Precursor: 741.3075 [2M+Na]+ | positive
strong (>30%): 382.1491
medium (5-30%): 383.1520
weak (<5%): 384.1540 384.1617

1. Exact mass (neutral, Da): 359.1594
2. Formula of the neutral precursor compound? C17H21N5O4
3. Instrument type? Bruker timsTOF Pro 2
4. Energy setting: 40 eV
5. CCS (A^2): 253.8
